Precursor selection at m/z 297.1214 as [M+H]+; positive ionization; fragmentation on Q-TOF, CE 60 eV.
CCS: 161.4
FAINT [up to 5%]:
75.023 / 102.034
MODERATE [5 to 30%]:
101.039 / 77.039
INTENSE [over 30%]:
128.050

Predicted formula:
C15H15F3N2O
Which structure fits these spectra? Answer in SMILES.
CCN(CCC(F)(F)F)C(=O)c1ccc2ccccc2n1
